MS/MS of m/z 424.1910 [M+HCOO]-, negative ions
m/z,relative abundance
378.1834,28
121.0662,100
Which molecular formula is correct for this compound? C19H29N3O3S
Q: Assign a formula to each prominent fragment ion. 378.1834 C19H28N3O3S-; 121.0662 C8H9O-
Suggested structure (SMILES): Cc1ccc(C)cc1OC1CCN(C(=O)C(CCSC)NC(N)=O)CC1
Instrument: Bruker timsTOF Pro 2
Which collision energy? stepped 20/40/60 eV
Collision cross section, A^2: 208.5
